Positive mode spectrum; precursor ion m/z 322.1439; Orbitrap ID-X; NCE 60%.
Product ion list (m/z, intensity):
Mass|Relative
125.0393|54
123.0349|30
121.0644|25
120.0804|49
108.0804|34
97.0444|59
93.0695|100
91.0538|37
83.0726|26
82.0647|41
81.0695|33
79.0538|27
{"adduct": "[M+H]+", "formula": "C17H20FNO4", "smiles": "COC(=O)C1CC12CCN(C(=O)COc1ccc(F)cc1)CC2"}
